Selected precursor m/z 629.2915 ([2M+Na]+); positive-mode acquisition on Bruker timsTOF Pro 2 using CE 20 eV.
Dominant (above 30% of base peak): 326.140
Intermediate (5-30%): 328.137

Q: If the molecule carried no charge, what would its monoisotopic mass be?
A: 303.1504
Q: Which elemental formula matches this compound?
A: C14H25NO4S
Q: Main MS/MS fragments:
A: 326.140 C14H25NNaO4S+
Q: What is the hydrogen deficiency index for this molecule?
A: 3
